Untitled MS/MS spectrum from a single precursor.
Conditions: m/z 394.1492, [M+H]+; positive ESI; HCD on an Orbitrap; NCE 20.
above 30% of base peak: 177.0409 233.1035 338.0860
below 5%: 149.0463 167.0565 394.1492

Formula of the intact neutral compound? C18H18F3N5O2
SMILES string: CC(C)(C)n1ncc2c(=O)n(CC(=O)Nc3ccccc3C(F)(F)F)cnc21
